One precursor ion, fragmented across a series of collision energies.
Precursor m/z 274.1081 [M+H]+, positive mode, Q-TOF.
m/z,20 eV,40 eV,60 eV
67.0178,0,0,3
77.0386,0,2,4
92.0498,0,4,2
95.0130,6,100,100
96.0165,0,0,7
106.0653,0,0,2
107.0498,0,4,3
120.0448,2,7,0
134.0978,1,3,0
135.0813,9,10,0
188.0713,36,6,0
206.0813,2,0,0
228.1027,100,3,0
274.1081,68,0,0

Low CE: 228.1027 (C14H14NO2+) most intense. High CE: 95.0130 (C5H3O2+) most intense.
FRAGMENTS: 228.1027 C14H14NO2+; 188.0713 C11H10NO2+; 95.0130 C5H3O2+
FORMULA: C15H15NO4
SMILES: CC(C)(C(=O)O)c1ccc(NC(=O)c2ccoc2)cc1
